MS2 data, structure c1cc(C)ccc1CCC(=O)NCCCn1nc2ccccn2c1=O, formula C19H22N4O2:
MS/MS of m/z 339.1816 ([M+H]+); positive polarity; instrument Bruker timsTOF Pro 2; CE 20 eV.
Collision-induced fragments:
BIG PEAKS [above 30% of base peak]:
176.0825 [C9H10N3O+]	193.1095 [C9H13N4O+]	339.1826 [C19H23N4O2+]
MID-SIZE PEAKS [5-30%]:
204.1394 [C13H18NO+]
SMALL PEAKS [below 5%]:
105.0708 [C8H9+]	119.0865 [C9H11+]	148.0519 [C7H6N3O+]
